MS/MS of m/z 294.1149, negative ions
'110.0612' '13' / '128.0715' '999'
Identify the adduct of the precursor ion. [M-H]-
neutral_monoisotopic_mass: 295.1220
Formula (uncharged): C15H18FNO4
Report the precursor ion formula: C15H17FNO4-
functional_groups: carboxylic acid, amide, benzene ring, aryl fluoride
Resolved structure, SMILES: O=C(NCC(C(=O)O)c1ccc(F)cc1)C1CCCCO1
Instrument: Bruker timsTOF Pro 2
CE: 20/40/60 eV combined
Collision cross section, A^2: 241.8
